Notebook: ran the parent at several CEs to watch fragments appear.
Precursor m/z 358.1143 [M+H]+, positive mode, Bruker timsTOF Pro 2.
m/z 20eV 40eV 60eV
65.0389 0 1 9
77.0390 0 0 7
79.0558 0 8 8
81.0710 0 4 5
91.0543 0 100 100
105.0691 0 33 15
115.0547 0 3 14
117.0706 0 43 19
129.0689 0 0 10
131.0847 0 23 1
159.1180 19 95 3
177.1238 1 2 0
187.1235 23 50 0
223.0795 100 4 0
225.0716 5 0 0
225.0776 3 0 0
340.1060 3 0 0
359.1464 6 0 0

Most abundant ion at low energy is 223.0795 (C12H15O2S+); at high energy it is 91.0543 (C7H7+).
Annotated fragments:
223.0795 C12H15O2S+; 159.1180 C12H15+; 131.0847 C10H11+; 129.0689 C10H9+; 117.0706 C9H9+; 115.0547 C9H7+; 105.0691 C8H9+; 91.0543 C7H7+
What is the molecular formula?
C16H23NO4S2
Write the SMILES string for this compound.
O=S1(=O)CCC(NS(=O)(=O)c2ccc(C3CCCCC3)cc2)C1
